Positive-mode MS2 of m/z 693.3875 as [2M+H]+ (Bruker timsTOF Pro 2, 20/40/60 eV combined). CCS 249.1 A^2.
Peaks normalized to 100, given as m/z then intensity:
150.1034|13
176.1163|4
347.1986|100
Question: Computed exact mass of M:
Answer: 346.1906
Question: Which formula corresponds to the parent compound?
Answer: C20H22N6
Question: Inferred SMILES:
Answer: Cc1ccc(N2CCCN(c3ccnc(-c4ccccc4)n3)CC2)nn1
